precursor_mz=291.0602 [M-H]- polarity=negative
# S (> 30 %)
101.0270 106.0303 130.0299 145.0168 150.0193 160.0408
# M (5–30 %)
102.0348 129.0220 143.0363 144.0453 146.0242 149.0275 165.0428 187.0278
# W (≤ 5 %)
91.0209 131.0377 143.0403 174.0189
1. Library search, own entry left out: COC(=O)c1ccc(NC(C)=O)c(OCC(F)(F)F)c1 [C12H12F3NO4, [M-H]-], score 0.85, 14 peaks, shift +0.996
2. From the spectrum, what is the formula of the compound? C11H11F3N2O4
3. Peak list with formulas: 187.0278 C10H5NO3-; 165.0428 C8H7NO3-; 160.0408 C9H6NO2-; 145.0168 C8H3NO2-; 130.0299 C8H4NO-; 129.0220 C8H3NO-; 102.0348 C7H4N-; 101.0270 C7H3N-
4. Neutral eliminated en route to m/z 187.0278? CH5F3NO
5. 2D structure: COC(=O)c1ccc(NC(N)=O)c(OCC(F)(F)F)c1
6. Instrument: Bruker timsTOF Pro 2
7. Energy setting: 40 eV
8. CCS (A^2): 159.6
